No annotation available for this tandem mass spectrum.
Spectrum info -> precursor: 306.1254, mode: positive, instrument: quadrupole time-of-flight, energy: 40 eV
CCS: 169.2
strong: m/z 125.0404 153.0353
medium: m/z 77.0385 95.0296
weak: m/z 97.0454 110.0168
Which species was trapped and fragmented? [M+H]+. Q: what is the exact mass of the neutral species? 305.1176. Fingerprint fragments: 77.0385 = phenyl. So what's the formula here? C15H16FN3O3. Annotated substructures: amide, methoxy, benzene ring, pyrrolidine, aryl fluoride. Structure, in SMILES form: COc1cc(C(=O)N2CCC(c3nc(C)no3)C2)ccc1F. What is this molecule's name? 5-[1-(4-fluoro-3-methoxybenzoyl)pyrrolidin-3-yl]-3-methyl-1,2,4-oxadiazole.
